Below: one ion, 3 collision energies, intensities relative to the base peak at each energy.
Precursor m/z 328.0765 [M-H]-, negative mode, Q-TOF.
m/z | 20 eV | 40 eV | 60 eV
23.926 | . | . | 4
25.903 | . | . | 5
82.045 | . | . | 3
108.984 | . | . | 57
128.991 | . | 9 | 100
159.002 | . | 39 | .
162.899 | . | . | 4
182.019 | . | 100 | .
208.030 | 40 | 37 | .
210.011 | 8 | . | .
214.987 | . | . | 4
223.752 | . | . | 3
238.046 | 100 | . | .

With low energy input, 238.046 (C12H10ClFNO-) is the prominent product ion; with high energy input, 128.991 (C6H3ClF-) is.
1. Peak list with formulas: 238.046 C12H10ClFNO-, 182.019 C9H6ClFN-, 159.002 C7H5ClFO-, 128.991 C6H3ClF-, 108.984 C6H2Cl-
2. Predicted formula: C15H17ClFNO4
3. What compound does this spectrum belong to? rac-ethyl 2-{[(2R,3S)-2-(4-chloro-3-fluorophenyl)oxolan-3-yl]carbamoyl}acetate
4. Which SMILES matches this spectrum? CCOC(=O)CC(=O)NC1CCOC1c1ccc(Cl)c(F)c1
